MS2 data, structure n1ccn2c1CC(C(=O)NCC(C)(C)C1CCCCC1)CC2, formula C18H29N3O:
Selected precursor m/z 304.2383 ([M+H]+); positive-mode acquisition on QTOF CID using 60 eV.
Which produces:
81.045 (4) [C4H5N2+] 106.053 (13) [C6H6N2+]
119.061 (10) [C7H7N2+] 121.077 (100) [C7H9N2+]
149.072 (3) [C8H9N2O+]
